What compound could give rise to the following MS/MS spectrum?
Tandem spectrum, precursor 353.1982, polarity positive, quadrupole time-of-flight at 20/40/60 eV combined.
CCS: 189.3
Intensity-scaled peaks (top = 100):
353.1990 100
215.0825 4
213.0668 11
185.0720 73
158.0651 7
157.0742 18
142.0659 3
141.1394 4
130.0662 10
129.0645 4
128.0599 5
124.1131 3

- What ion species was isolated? [M+H]+
- Give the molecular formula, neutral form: C20H24N4O2
- Which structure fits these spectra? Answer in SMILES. O=C(Cn1nc(-c2ccccc2)ccc1=O)NCC1CCN(C2CC2)C1
- Can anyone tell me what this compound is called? N-[(1-cyclopropylpyrrolidin-3-yl)methyl]-2-(6-oxo-3-phenyl-1,6-dihydropyridazin-1-yl)acetamide
